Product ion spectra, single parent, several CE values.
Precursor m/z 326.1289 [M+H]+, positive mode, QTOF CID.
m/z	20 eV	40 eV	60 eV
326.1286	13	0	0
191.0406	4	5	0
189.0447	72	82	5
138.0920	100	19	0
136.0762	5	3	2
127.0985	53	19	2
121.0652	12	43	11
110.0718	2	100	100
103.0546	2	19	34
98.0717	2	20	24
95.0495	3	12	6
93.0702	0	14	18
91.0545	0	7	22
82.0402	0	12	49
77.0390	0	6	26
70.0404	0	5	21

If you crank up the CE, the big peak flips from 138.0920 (C8H12NO+) to 110.0718 (C5H8N3+).
Formula: C13H19N5O3S
Smiles: CCn1cnnc1CNS(=O)(=O)N1CCCC1c1ccco1
